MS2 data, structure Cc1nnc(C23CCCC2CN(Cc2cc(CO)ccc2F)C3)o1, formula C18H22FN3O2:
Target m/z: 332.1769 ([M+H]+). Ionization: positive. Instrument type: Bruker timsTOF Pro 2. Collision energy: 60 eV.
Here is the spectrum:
#m/z	RA
77.0390	135
91.0546	422
95.0294	150
96.0372	107
101.0388	78
103.0549	194
109.0460	622
111.0605	76
119.0496	59
123.0611	246
137.0403	98
139.0561	999
CCS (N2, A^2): 179.7
